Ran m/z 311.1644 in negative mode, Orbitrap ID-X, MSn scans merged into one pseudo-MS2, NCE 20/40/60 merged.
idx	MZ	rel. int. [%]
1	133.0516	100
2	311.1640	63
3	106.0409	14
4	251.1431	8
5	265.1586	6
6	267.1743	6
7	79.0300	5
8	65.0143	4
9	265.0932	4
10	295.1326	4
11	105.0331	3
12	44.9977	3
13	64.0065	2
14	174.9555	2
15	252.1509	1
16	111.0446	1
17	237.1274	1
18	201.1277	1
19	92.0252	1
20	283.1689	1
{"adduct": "[M-H]-", "formula": "C20H24O3", "fragments": "295.1326 C19H19O3-, 267.1743 C19H23O-, 265.1586 C19H21O-, 251.1431 C18H19O-", "class": "Oxosteroids", "np_class": "Terpenoids; Diterpenoids; Abeoabietane diterpenoids", "name": "Triptophenolide", "smiles": "CC(C)c1ccc2c(c1O)CCC1C3=C(CCC21C)C(=O)OC3"}
